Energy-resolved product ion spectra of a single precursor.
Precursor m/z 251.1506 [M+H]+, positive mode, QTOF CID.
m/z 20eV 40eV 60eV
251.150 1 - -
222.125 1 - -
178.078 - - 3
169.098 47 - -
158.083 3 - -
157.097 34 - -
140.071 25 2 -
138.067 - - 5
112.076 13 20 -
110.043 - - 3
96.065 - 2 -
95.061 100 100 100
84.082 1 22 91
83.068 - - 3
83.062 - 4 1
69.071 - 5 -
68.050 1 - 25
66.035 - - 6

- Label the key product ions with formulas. 169.098 C8H13N2O2+, 157.097 C7H13N2O2+, 140.071 C7H10NO2+, 112.076 C6H10NO+, 95.061 C5H7N2+, 84.082 C5H10N+, 68.050 C4H6N+
- Which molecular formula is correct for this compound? C12H18N4O2
- Which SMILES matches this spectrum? Cc1n[nH]cc1CNC(=O)C1(C)CCCNC1=O
